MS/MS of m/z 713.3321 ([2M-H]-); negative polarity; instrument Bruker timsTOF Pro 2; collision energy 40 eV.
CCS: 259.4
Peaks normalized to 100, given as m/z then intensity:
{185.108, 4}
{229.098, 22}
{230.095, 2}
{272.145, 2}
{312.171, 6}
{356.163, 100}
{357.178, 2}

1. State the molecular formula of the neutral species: C19H23N3O4
2. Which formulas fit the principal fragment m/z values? 356.163 C19H22N3O4-, 312.171 C18H22N3O2-, 185.108 C12H13N2-
3. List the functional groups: carboxylic acid; amide; benzene ring; morpholine; pyrazole
4. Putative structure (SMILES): c1(C)c(C(=O)N2CCOC(CC(=O)O)C2)cnn1-c1cc(C)ccc1C
